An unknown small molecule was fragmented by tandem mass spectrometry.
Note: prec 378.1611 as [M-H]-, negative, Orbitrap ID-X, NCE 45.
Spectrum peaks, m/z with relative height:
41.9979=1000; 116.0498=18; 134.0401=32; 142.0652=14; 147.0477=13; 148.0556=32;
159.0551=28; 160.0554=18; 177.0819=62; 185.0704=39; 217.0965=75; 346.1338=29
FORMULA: C22H22FN3O2
SMILES: COCCn1cc(C(=O)NCCc2c[nH]c3ccc(F)cc23)c2ccccc21
